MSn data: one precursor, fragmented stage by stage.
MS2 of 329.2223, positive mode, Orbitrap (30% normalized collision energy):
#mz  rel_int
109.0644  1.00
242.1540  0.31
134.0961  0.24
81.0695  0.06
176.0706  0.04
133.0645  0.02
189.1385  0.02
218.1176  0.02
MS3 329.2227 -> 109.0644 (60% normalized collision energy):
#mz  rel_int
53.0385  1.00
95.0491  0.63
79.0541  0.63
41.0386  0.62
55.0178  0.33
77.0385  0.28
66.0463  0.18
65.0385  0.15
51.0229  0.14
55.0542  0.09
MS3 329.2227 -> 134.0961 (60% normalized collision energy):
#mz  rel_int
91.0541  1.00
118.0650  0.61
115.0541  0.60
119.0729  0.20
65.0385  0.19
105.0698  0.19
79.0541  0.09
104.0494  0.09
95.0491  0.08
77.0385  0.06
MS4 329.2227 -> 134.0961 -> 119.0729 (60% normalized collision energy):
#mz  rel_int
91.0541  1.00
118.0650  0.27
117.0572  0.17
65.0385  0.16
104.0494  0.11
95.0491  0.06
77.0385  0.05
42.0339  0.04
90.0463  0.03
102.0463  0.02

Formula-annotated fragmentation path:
C20H29N2O2+ -(C13H20N2O)-> C7H9O+
C20H29N2O2+ -(C11H17NO2)-> C9H12N+ -(CH3)-> C8H9N+
{"adduct": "[M+H]+", "formula": "C20H28N2O2", "smiles": "Cc1cccc(C(CNC(=O)C2C3CCCC32)N2CCOCC2)c1"}
